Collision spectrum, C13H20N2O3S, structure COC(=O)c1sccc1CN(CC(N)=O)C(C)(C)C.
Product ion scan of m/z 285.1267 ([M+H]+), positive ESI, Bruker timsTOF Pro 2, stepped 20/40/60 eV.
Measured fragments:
# > 30 %
125.006, 155.017, 229.065
# 5–30 %
97.011, 152.017, 180.012, 184.044
# ≤ 5 %
211.055, 285.128
CCS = 159.2
